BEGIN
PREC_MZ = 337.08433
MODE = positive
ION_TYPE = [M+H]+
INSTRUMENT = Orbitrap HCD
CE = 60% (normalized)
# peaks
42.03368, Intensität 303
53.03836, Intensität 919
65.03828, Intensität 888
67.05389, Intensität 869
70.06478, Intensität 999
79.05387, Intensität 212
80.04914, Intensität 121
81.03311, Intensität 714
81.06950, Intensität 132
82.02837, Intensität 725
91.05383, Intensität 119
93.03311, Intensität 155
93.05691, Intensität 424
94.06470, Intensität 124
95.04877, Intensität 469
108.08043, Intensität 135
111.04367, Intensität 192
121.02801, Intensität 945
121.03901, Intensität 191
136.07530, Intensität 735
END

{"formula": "C15H16N2O5S", "smiles": "Cc1cc(C2CCCN2S(=O)(=O)c2ccccc2C(=O)O)on1"}
